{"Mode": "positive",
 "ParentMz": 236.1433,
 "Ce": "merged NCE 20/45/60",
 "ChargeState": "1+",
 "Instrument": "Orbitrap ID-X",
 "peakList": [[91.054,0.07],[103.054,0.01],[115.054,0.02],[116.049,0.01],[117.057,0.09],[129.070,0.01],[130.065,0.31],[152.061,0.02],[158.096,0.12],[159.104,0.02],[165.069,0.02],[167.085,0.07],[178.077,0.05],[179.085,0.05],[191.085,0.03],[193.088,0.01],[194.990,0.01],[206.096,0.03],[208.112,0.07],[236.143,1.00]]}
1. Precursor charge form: [M+H-H2O]+
2. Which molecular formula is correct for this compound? C17H19NO
3. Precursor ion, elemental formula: C17H18N+
4. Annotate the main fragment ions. 167.085 C13H11+, 158.096 C11H12N+, 130.065 C9H8N+, 117.057 C8H7N+, 91.054 C7H7+
5. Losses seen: C6H6 (benzene) to 158.096
6. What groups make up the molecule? alcohol, secondary amine, benzene ring, pyrrolidine
7. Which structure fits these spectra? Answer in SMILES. C(O)(c1ccccc1)(c1ccccc1)C1CCCN1
